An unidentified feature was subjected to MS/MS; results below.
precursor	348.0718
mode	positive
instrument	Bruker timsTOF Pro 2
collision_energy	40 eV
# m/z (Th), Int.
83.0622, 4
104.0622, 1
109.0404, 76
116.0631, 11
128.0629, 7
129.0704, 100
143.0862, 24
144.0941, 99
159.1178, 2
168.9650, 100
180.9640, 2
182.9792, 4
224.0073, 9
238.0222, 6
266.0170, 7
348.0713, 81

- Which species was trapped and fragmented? [M+H]+
- State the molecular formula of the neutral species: C16H18BrN3O
- Translate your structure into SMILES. Cn1nccc1C(=O)N1CCC(c2cccc(Br)c2)CC1
